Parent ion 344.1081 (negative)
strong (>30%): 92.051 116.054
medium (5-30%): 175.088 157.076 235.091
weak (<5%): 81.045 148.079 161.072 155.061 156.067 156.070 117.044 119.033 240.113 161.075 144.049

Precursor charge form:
[M-H]-
Identify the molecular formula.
C17H19N3O3S
Write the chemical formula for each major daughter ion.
175.088 C10H11N2O-, 157.076 C10H9N2-, 116.054 C5H10NS-, 92.051 C6H6N-, 81.045 C4H5N2-
Proposed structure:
Cc1c(C(=O)O)cnn1-c1ccc(C(=O)N2CCSC(C)C2)cc1
Which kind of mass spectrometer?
Bruker timsTOF Pro 2
Which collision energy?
60 eV
Collision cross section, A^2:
198.0
